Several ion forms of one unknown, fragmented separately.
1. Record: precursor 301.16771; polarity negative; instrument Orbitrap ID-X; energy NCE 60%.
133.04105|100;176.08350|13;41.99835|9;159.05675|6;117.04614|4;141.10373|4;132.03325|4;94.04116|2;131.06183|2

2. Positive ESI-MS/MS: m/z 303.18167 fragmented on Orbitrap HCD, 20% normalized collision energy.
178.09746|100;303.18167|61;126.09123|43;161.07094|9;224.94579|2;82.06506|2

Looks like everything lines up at 302.1750 from 301.16771 as [M-H]-; 302.1744 from 303.18167 as [M+H]+ neutral.
Question: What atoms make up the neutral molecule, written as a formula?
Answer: C16H22N4O2
Question: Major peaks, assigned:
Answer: from the [M-H]- precursor, 176.08350 C9H10N3O-, 159.05675 C9H7N2O-, 133.04105 C7H5N2O-, 117.04614 C7H5N2-, 41.99835 CNO-
Question: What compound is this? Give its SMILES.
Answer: O=C(CCC1CCNC1)NCCn1c(=O)[nH]c2ccccc21
